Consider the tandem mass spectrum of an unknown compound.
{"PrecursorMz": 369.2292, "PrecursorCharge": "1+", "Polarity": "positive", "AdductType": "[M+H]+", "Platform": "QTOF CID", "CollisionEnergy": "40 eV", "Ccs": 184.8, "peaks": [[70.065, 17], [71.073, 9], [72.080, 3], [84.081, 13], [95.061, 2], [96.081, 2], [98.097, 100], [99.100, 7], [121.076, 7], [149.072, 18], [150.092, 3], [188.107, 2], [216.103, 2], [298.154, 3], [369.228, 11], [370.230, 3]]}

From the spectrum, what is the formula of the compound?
C21H28N4O2
What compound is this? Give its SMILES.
CN(C(=O)C1CC1c1cnn(C)c1)c1ccc(OCCN2CCCC2)cc1
